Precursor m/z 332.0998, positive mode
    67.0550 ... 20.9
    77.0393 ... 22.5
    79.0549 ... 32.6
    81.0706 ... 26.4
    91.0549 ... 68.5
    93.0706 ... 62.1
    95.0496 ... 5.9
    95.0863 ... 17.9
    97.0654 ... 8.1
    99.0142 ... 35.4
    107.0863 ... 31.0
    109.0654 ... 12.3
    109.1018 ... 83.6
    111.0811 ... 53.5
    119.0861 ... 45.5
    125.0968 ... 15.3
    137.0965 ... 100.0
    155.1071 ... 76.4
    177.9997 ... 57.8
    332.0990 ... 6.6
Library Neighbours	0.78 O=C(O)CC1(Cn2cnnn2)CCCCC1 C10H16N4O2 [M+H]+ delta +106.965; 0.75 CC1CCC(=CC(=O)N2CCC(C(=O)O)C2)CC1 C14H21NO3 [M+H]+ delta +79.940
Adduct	[M+H]+
Neutral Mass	331.0912
Formula	C14H21NO4S2
Precursor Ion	C14H22NO4S2+
Smiles	CS(=O)(=O)c1ccsc1NC(=O)CCCC1CCOCC1
Instrument	Bruker timsTOF Pro 2
Collision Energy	20/40/60 eV combined
Ccs	170.6
